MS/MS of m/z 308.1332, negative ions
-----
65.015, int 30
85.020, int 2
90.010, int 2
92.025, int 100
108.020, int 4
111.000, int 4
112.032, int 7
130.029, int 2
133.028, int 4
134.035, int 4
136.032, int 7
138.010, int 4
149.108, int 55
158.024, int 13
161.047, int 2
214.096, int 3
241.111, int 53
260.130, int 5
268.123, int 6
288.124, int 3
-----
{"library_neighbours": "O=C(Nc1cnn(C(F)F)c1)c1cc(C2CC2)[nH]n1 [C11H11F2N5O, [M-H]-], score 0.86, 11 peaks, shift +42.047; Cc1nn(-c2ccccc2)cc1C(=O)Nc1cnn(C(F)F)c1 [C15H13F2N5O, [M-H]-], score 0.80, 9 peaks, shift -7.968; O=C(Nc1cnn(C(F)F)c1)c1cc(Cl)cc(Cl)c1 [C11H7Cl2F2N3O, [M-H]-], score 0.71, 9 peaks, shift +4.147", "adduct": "[M-H]-", "neutral_mass": "309.1401", "formula": "C14H17F2N5O", "fragments": "241.111 C13H13N4O-, 149.108 C9H13N2-, 92.025 C4H2N3-", "groups": "amide; pyrazole", "smiles": "O=C(Nc1cnn(C(F)F)c1)c1cc(C2CCCCC2)n[nH]1", "instrument": "Bruker timsTOF Pro 2", "collision_energy": "40 eV", "ccs": "177.6"}
